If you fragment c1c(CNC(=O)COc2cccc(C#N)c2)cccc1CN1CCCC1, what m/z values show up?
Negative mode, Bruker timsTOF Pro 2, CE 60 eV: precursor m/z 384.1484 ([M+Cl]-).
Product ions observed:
mz=118.0298 | ab=100 | annotation=C7H4NO-
mz=129.0462 | ab=8 | annotation=C8H5N2-
mz=160.0542 | ab=5
